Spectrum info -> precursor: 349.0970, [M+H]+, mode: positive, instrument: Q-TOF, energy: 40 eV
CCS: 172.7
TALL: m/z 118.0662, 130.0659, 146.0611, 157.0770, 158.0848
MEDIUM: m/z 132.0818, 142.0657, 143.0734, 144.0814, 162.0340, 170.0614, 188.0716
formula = C15H16N4O4S
smiles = c1cc(S(=O)(=O)NC(Cc2c[nH]c3ccccc23)C(=O)O)n(C)n1
name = (2S)-3-(1H-indol-3-yl)-2-(1-methyl-1H-pyrazole-5-sulfonamido)propanoic acid
